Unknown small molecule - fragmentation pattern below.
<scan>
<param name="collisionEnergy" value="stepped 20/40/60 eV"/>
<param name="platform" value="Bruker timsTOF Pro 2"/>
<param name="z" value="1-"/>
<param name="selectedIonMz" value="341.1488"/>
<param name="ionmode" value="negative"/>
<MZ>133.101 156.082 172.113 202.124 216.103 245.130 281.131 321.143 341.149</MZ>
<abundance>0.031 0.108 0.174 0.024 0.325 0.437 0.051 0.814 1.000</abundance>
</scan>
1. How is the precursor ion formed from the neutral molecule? [M-H]-
2. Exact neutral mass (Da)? 342.1555
3. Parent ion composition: C17H20F3N2O2-
4. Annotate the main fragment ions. 321.143 C17H19F2N2O2-; 245.130 C14H17N2O2-; 216.103 C13H14NO2-; 172.113 C12H14N-; 156.082 C11H10N-
5. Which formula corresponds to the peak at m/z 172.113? C12H14N-
6. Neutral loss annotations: FH (hydrogen fluoride) to 321.143
7. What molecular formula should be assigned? C17H21F3N2O2
8. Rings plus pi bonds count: 7
9. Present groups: amide, benzene ring, trifluoromethyl
10. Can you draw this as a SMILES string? CC(C)(C)c1ccc(C(=O)NCC(=O)N2CC(C(F)(F)F)C2)cc1
11. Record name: 4-tert-butyl-N-{2-oxo-2-[3-(trifluoromethyl)azetidin-1-yl]ethyl}benzamide
